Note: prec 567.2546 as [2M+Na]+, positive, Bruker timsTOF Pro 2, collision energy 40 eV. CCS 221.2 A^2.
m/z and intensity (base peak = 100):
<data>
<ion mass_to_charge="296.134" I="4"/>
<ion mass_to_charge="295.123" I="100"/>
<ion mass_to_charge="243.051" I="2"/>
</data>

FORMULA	C13H18F2N2O2
FRAGMENTS	295.123 C13H18F2N2NaO2+
